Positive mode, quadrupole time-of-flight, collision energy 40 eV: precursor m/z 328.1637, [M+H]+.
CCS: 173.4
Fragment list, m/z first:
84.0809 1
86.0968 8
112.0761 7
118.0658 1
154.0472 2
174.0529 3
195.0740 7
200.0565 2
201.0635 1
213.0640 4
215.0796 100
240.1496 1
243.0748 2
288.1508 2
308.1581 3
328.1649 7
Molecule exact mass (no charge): 327.1558. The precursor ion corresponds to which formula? C16H21F3N3O+. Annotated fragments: 308.1581 C16H20F2N3O+; 215.0796 C10H10F3N2+; 213.0640 C10H8F3N2+; 112.0761 C6H10NO+; 86.0968 C5H12N+. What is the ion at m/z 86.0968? C5H12N+. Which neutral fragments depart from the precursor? FH (hydrogen fluoride) to 308.1581. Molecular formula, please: C16H20F3N3O. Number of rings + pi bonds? 7. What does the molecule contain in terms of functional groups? amide; piperidine; pyrimidine; trifluoromethyl. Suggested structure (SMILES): Cc1nc2c(c(C(F)(F)F)n1)CC(C(=O)N1CCCCC1)CC2.
